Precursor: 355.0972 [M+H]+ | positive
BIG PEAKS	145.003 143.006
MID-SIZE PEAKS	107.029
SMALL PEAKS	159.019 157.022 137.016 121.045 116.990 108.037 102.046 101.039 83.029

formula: C15H16ClFN4O3
fragments: 143.006 C7H5ClF+, 108.037 C7H5F+, 107.029 C7H4F+
smiles: CC(C)C(NC(=O)Cn1cc(C(=O)O)nn1)c1ccc(Cl)cc1F
instrument: Bruker timsTOF Pro 2
collision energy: 60 eV
ccs: 189.8
